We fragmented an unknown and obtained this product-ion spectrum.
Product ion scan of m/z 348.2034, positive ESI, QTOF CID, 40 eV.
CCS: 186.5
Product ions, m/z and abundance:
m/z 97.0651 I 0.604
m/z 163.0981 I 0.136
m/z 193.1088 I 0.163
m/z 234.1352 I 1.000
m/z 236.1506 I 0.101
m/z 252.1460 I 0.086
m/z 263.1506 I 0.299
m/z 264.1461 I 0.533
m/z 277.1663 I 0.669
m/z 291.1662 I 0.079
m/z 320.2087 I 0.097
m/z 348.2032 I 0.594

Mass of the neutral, [M+H]+ basis: 348.2034 - 1.0073 = 347.1961 Da
Filtering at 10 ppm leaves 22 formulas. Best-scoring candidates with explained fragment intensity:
C17H25N5O3 +1.1 ppm, 100%
C15H30N3O4P -3.7 ppm, 98%
C16H30ClN3O3 -4.2 ppm, 98%
C16H29NO7 +5.0 ppm, 100%
Spectrum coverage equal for C17H25N5O3 and C16H29NO7. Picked C17H25N5O3, +1.1 ppm, RDBE 8.
Top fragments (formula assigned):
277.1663 C14H21N4O2+, loss of C3H5NO
264.1461 C12H18N5O2+, loss of C5H8O
263.1506 C13H19N4O2+, loss of C4H7NO
234.1352 C11H16N5O+, loss of C6H10O2
97.0651 C6H9O+, loss of C11H17N5O2
Spectrum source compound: CN1CCN(c2cc(N3CCOC4(CCCOC4)C3)ncn2)CC1=O, C17H25N5O3.
